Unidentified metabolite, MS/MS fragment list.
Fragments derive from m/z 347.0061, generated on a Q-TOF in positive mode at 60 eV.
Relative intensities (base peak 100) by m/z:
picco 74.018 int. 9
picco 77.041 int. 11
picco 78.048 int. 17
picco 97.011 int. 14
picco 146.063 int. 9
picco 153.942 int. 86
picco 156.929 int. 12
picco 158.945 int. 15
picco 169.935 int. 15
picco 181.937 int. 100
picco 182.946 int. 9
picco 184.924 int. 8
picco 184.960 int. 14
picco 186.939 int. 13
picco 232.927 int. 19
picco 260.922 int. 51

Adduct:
[M+H]+
From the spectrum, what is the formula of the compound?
C12H15BrN2O3S
Does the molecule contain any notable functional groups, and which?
amide; secondary amine; benzene ring; piperazine; aryl bromide
Tentative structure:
CS(=O)(=O)c1ccc(Br)c(C(=O)N2CCNCC2)c1
